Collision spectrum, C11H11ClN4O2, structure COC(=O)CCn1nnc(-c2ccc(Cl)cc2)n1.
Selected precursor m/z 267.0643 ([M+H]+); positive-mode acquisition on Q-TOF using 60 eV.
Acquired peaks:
strong (>30%): 111.000 [C6H4Cl+] 138.011
medium (5-30%): 74.016 [C6H2+] 75.024 [C6H3+] 77.040 [C6H5+] 89.039 91.042 99.001 102.034 104.051 118.054 124.008 129.044 130.041 137.004
CCS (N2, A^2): 159.4
